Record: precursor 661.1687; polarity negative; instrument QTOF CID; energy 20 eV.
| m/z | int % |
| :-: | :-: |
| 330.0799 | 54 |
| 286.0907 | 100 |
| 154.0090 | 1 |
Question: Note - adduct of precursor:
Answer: [2M-H]-
Question: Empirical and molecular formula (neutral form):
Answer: C17H17NO4S
Question: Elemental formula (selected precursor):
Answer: C34H33N2O8S2-
Question: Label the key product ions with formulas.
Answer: 330.0799 C17H16NO4S-, 286.0907 C16H16NO2S-
Question: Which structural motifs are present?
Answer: carboxylic acid; aniline nitrogen; sulfonamide; benzene ring
Question: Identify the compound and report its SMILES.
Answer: O=C(O)Cc1ccc(S(=O)(=O)Nc2ccc3c(c2)CCC3)cc1
